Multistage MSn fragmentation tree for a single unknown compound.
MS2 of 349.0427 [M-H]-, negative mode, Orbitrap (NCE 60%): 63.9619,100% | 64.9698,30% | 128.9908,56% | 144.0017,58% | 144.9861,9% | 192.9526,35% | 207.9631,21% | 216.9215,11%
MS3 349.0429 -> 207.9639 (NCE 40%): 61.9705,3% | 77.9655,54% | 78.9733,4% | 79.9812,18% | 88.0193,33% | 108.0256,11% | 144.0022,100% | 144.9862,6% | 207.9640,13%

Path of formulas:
C13H15ClFN2O4S- -(C7H11NO2)-> C6H4ClFNO2S-
Formula	C13H16ClFN2O4S
Smiles	O=C(O)CN1CCC(NS(=O)(=O)c2cc(F)cc(Cl)c2)CC1
